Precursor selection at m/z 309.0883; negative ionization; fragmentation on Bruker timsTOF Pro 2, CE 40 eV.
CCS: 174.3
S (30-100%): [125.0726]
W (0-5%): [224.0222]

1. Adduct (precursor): [M-H]-
2. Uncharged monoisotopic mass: 310.0951
3. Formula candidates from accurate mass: C15H16F2N2OS (+1.4 ppm), C12H17F3N2O2S (-2.3 ppm), C9H18F4N2O3S (-6.0 ppm), C15H11FN6O (-7.3 ppm); 59 CHNOPSFCl formulas within 10 ppm
4. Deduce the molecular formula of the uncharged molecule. C15H16F2N2OS
5. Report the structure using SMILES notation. CCC(C)C(=O)Nc1nc(-c2ccc(F)c(F)c2)c(C)s1
